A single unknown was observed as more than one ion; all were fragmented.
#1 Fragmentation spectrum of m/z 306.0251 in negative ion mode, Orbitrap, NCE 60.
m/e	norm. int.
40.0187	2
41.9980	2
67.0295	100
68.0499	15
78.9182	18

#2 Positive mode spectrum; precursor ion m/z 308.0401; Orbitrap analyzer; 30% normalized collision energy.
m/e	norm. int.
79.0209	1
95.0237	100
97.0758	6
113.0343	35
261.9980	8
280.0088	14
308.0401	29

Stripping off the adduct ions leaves 307.0324 from 306.0251 as [M-H]-; 307.0328 from 308.0401 as [M+H]+.
formula	C13H14BrN3O
fragments	from the [M-H]- precursor, 67.0295 C3H3N2-
smiles	CCn1nccc1C(=O)Nc1ccc(Br)c(C)c1
